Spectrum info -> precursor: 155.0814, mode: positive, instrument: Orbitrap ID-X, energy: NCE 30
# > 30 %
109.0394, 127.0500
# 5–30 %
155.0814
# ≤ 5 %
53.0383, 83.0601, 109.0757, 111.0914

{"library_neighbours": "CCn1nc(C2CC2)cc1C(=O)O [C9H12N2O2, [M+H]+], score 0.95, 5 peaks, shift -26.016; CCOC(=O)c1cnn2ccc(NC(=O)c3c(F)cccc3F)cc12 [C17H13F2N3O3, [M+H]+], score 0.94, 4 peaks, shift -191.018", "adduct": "[M+H]+", "formula": "C7H10N2O2", "precursor_ion": "C7H11N2O2+", "neutral_losses": "C2H4 (ethylene) to 127.0500, CO2 (carbon dioxide) to 111.0914", "smiles": "CCn1nc(C)cc1C(=O)O"}
